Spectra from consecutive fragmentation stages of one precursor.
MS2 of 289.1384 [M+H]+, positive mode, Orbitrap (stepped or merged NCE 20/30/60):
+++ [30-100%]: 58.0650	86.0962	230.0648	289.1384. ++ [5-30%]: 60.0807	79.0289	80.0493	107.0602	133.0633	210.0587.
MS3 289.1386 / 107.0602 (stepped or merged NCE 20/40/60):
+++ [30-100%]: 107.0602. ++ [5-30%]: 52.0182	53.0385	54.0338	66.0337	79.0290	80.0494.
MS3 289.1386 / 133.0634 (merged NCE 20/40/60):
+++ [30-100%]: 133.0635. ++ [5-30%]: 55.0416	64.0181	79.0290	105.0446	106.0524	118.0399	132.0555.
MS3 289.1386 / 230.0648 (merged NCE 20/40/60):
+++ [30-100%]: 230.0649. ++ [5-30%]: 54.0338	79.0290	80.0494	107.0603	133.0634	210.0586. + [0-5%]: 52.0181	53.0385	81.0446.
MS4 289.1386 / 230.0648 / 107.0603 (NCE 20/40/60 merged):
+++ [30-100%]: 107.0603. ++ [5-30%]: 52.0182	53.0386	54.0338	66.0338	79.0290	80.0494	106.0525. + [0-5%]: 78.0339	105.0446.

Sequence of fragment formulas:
C11H16F3N6+, minus C3H9N gives C8H7F3N5+
Chemical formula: C11H15F3N6. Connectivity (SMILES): CCN(C)CCNc1ccc2nnc(C(F)(F)F)n2n1.
